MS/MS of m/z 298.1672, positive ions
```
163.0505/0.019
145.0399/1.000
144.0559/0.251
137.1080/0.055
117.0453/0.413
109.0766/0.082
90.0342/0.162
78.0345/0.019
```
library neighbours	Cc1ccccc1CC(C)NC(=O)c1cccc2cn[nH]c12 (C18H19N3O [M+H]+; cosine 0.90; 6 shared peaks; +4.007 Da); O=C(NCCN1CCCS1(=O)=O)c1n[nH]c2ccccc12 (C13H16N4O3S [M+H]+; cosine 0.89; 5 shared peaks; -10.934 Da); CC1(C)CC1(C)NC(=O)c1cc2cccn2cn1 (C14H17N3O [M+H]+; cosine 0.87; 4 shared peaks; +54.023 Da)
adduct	[M+H]+
candidate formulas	C14H24N3O2P (-2.3 ppm), C16H19N5O (+3.2 ppm), C11H19F4N5 (+7.6 ppm), C13H25F2NO2S (+8.5 ppm); 19 CHNOPSFCl formulas within 10 ppm
formula	C16H19N5O
fragments	145.0399 C8H5N2O+, 144.0559 C8H6N3+, 137.1080 C8H13N2+, 117.0453 C7H5N2+, 109.0766 C6H9N2+, 90.0342 C6H4N+
name	N-[3-(3,5-dimethyl-1H-pyrazol-1-yl)propyl]imidazo[1,2-a]pyridine-2-carboxamide
smiles	Cc1cc(C)n(CCCNC(=O)c2cn3ccccc3n2)n1
instrument	Bruker timsTOF Pro 2
collision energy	60 eV
